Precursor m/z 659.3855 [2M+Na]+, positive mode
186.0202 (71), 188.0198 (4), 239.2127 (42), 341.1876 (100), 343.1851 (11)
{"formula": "C15H30N2O3S", "fragments": "239.2127 C14H27N2O+, 186.0202 C5H9NNaO3S+", "groups": "sulfone; urea; piperidine", "smiles": "CC(C)CCC1CCCCN1C(=O)NC(C)CS(C)(=O)=O", "instrument": "Bruker timsTOF Pro 2", "collision_energy": "60 eV", "ccs": "257.8"}
